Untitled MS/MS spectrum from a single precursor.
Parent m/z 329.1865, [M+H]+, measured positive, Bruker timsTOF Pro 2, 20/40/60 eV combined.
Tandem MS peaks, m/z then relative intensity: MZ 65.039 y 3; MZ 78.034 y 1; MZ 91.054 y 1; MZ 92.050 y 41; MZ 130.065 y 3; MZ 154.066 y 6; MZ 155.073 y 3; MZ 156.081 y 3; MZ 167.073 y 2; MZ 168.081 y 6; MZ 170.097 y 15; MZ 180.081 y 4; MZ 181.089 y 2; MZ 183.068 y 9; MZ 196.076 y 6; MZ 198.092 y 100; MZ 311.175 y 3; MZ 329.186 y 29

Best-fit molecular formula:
C19H24N2O3
Putative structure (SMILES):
OC1(CNCc2ccccc2OCc2ccccn2)CCOCC1
